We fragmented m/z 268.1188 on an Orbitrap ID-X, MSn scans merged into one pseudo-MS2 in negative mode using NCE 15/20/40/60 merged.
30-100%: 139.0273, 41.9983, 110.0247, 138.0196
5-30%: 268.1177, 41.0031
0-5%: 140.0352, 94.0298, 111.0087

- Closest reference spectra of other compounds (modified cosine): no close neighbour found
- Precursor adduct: [M-H]-
- Calculate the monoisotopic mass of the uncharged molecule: 269.1263
- What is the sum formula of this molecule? C13H19NO5
- What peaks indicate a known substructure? 41.9983 = cyanate
- Which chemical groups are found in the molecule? alcohol, methoxy, pyridine
- SMILES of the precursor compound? c1c(C)[nH]c(=O)c2c1OC(C(O)(CC(C)C)OC)O2
